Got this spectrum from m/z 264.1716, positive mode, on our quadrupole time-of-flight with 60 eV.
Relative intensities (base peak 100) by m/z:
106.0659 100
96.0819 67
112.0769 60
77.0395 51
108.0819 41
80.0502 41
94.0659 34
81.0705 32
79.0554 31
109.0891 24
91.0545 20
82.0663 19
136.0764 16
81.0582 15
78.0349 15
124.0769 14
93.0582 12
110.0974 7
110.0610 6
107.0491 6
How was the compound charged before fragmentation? [M+H]+
Identify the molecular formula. C14H21N3O2
Structure, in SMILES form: NC(=O)CC1(O)CCCN(CCc2ccncc2)C1
